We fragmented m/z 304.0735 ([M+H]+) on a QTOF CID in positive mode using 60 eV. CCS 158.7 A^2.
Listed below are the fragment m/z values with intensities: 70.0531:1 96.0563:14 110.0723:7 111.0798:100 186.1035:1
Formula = C12H12F3N3OS
Groups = thioether, benzene ring, trifluoromethyl
Smiles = Cn1c(C)nnc1COc1ccccc1SC(F)(F)F
